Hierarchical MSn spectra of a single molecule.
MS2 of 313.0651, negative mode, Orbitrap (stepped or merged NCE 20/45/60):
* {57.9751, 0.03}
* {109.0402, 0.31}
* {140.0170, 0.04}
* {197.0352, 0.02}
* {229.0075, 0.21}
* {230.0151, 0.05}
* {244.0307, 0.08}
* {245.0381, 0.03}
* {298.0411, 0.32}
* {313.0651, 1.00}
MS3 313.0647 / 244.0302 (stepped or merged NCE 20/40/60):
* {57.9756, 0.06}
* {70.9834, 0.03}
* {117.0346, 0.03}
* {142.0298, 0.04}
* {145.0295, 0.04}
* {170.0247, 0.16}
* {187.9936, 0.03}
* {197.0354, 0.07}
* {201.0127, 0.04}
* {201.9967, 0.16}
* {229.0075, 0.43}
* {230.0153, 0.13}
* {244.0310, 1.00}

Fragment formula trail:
C16H13N2O3S-, minus C4H5O gives C12H8N2O2S-
{"adduct": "[M-H]-", "formula": "C16H14N2O3S", "smiles": "COc1ccc2oc(-c3csc(NC(=O)C4CC4)n3)cc2c1"}
